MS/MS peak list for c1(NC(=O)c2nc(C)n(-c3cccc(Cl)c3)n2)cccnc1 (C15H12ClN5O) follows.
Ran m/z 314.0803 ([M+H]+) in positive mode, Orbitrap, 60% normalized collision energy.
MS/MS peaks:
TALL [>30%]: 121.0393 [C6H5N2O+], 194.0480 [C9H9ClN3+]
MEDIUM [5-30%]: 125.0149 [C7H6Cl+]
SHORT [<5%]: 152.0259
